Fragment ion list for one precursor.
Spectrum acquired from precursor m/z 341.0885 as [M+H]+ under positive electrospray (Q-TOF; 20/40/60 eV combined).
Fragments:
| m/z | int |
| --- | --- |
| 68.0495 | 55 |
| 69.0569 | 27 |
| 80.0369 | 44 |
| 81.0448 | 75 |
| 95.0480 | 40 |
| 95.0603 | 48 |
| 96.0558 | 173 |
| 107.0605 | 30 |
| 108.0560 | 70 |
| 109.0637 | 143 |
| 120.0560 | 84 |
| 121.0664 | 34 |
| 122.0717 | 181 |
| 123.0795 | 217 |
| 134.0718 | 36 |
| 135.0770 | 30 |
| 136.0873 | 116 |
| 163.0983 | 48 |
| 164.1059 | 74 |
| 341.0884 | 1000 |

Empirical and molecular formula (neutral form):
C14H14F2N4O2S
Connectivity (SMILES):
O=S(=O)(c1cc(F)cc(F)c1)N1CCN(c2cnccn2)CC1
